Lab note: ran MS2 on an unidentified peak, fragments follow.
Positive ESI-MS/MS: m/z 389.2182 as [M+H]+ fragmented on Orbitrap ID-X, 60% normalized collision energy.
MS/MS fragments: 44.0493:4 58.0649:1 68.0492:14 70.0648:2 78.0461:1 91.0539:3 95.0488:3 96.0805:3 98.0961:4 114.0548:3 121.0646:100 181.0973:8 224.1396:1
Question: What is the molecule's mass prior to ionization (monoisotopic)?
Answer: 388.2111
Question: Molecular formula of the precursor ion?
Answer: C20H29N4O4+
Question: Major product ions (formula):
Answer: 181.0973 C9H13N2O2+; 121.0646 C8H9O+; 98.0961 C6H12N+; 96.0805 C6H10N+; 91.0539 C7H7+; 68.0492 C4H6N+; 44.0493 C2H6N+
Question: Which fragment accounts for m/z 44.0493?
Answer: C2H6N+
Question: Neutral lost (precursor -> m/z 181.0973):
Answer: C11H16N2O2
Question: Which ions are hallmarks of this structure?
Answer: 121.0646 = methoxybenzyl, 91.0539 = benzyl/tropylium
Question: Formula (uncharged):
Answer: C20H28N4O4
Question: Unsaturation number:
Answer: 9
Question: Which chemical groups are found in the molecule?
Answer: amide; methoxy; secondary amine; tertiary amine; carbamate; benzene ring; piperidine
Question: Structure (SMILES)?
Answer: COc1ccc(CNC(=O)CN2CCC(N3C(=O)OC4CNCC43)CC2)cc1
